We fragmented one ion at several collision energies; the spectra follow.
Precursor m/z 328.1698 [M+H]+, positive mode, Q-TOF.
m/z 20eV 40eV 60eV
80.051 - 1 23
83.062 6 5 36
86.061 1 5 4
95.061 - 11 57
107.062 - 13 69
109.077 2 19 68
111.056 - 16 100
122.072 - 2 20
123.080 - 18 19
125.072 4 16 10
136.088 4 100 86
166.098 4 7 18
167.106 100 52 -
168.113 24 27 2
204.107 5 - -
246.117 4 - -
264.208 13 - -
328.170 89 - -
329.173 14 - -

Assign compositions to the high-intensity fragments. 168.113 C8H14N3O+; 166.098 C8H12N3O+; 136.088 C7H10N3+; 125.072 C6H9N2O+; 122.072 C6H8N3+; 111.056 C5H7N2O+; 109.077 C6H9N2+; 107.062 C6H7N2+
State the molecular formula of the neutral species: C15H25N3O3S
Can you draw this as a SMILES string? Cn1cc(C2CN(S(=O)(=O)CC3CCCCC3)CCO2)cn1
